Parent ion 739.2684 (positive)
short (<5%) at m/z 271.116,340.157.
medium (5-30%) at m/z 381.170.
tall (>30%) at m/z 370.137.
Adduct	[2M+H]+
Formula	C17H18F3N3O3
Instrument	Bruker timsTOF Pro 2
Collision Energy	20 eV
Ccs	256.9
